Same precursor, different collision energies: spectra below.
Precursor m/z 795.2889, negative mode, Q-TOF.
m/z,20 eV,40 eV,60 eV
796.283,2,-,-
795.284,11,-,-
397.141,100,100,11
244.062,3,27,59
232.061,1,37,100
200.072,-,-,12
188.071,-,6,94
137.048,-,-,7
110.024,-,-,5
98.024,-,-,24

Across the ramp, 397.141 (C21H21N2O6-) is the base peak at the low end and 232.061 (C12H10NO4-) at the high end.
Adduct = [2M-H]-
Fragments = 397.141 C21H21N2O6-, 244.062 C13H10NO4-, 232.061 C12H10NO4-, 200.072 C12H10NO2-, 188.071 C11H10NO2-, 98.024 C4H4NO2-
Formula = C21H22N2O6
Smiles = COc1ccc(N2CC(C(=O)NCc3cccc(C(=O)O)c3)CC2=O)cc1OC
Name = 3-({[1-(3,4-dimethoxyphenyl)-5-oxopyrrolidin-3-yl]formamido}methyl)benzoic acid
